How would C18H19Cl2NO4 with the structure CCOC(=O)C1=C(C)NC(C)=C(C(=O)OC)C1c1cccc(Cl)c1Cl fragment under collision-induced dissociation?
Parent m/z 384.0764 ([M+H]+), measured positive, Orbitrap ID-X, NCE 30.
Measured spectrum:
352.0503 465 C17H16Cl2NO3+
338.0363 999 C16H14Cl2NO3+
324.0206 421 C15H12Cl2NO3+
306.0094 811 C15H10Cl2NO2+
302.0608 342 C16H13ClNO3+
280.0308 225 C14H12Cl2NO+
278.0142 844 C14H10Cl2NO+
244.0535 221 C14H11ClNO+
208.9933 397 C11H7Cl2+
